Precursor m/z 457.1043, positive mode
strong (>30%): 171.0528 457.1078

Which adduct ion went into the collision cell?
[M+Na]+
Exact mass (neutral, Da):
434.1148
What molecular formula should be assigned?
C20H22N2O7S
Assign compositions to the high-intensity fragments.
171.0528 C8H8N2NaO+
Class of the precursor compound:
Benzoic acids and derivatives
Which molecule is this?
Sivelestat
What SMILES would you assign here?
CC(C)(C)C(=O)Oc1ccc(S(=O)(=O)Nc2ccccc2C(=O)NCC(=O)O)cc1
Instrument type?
Orbitrap ID-X
Collision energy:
merged NCE 20/45/60
